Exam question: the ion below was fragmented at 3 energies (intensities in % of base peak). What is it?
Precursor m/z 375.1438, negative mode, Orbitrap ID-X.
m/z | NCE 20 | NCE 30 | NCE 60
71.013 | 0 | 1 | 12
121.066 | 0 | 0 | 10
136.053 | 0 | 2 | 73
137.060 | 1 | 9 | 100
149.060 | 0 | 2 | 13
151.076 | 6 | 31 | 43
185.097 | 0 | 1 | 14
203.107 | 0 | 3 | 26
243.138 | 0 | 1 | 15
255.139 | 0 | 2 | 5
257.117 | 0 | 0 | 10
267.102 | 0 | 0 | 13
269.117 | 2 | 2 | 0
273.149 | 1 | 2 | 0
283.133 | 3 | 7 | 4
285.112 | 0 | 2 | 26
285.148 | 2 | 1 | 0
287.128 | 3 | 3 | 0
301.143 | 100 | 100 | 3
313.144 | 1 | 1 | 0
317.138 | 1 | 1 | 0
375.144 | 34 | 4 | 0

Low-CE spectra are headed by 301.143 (C18H21O4-); high-CE spectra are headed by 137.060 (C8H9O2-).
ADDUCT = [M-H]-
FORMULA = C20H24O7
NAME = Ailanthone
SMILES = CC12C(O)C(=O)C=C(C)C1CC1OC(=O)CC3C(=C)C(O)C4(O)OCC13C42
